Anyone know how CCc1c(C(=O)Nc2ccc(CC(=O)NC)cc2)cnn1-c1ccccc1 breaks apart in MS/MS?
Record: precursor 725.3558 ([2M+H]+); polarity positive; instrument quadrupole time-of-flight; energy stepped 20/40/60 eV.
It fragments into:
ProductMz: 199.087 304.146 332.140 363.182
INTENSITY: 28 5 27 100
